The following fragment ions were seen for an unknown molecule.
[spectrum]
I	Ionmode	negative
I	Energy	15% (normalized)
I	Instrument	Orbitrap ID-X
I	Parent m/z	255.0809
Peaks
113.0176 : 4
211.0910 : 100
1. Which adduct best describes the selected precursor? [M-H]-
2. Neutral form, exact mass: 256.0882
3. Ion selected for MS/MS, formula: C11H15N2O3S-
4. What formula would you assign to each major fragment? 211.0910 C10H15N2OS-; 113.0176 C4H5N2S-
5. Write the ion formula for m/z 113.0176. C4H5N2S-
6. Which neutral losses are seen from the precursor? CO2 (carbon dioxide) to 211.0910
7. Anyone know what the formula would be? C11H16N2O3S
8. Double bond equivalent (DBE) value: 5
9. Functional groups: carboxylic acid; amide; thiazole
10. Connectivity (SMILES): CC(C)(C)CC(=O)Nc1nc(CC(=O)O)cs1
